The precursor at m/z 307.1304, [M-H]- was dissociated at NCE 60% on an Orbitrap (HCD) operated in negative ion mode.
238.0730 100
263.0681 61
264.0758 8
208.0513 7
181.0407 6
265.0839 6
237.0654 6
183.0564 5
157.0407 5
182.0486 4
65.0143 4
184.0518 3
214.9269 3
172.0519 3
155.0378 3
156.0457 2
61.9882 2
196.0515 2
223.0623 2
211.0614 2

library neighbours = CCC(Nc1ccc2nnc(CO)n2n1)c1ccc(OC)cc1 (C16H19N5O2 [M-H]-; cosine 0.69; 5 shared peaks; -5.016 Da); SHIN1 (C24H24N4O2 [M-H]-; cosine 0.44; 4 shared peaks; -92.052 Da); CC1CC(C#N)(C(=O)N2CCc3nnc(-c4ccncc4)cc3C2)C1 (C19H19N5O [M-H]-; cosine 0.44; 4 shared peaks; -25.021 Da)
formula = C16H16N6O
class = Hydroxyindoles
smiles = CC(C)n1nc(-c2cc3cc(O)ccc3[nH]2)c2c(N)ncnc21
